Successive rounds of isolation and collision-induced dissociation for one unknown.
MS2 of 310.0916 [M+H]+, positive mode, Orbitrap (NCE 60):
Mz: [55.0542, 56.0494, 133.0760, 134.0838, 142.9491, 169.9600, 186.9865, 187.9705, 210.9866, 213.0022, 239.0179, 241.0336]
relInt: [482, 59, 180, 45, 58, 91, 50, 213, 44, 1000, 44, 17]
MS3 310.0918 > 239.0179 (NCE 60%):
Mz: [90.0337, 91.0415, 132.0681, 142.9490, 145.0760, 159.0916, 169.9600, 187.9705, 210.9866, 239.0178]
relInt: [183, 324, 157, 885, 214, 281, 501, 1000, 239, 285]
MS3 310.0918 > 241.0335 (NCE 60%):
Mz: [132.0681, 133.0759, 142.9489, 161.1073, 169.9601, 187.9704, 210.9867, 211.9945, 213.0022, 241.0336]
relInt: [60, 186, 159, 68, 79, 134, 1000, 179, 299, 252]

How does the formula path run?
C14H21BrN3+ -(C4H9N)-> C10H12BrN2+
C14H21BrN3+ -(C4H7N)-> C10H14BrN2+
formula	C14H20BrN3
smiles	Cc1nc(N2CCN(CC3CC3)CC2)ccc1Br
